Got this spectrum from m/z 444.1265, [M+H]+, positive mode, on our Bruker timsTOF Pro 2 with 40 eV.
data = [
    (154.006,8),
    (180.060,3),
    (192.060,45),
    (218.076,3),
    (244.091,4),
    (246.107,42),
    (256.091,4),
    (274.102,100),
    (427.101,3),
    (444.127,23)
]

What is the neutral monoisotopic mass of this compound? 443.1183
Precursor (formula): C21H23ClN5O2S+
What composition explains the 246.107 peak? C13H16N3S+
Provide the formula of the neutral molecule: C21H22ClN5O2S
Identify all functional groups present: amide, aniline nitrogen, benzene ring, piperidine, thiophene, pyrimidine, aryl chloride
Structure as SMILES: Cc1sc2ncnc(N3CCC(C(=O)Nc4ccc(C(N)=O)c(Cl)c4)CC3)c2c1C
